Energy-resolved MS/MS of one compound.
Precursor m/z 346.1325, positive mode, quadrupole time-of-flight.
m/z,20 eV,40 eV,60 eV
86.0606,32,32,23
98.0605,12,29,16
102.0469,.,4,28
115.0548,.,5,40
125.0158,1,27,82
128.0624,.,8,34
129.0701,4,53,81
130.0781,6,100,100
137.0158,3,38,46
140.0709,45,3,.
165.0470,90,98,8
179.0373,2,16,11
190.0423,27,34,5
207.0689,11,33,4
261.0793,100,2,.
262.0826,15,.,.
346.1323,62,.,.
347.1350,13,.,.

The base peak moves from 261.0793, C14H14ClN2O+, at the lowest energy to 130.0781, C10H10+, at the highest.
Question: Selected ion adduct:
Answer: [M+H]+
Question: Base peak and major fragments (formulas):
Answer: 261.0793 C14H14ClN2O+; 207.0689 C11H12ClN2+; 179.0373 C9H8ClN2+; 165.0470 C10H10Cl+; 137.0158 C8H6Cl+; 130.0781 C10H10+; 129.0701 C10H9+; 128.0624 C10H8+
Question: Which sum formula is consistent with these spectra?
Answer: C18H20ClN3O2
Question: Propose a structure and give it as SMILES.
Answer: O=C1CCCN1CCc1nc(C2(c3cccc(Cl)c3)CCC2)no1
Question: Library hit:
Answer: 1-(2-{3-[1-(3-chlorophenyl)cyclobutyl]-1,2,4-oxadiazol-5-yl}ethyl)pyrrolidin-2-one
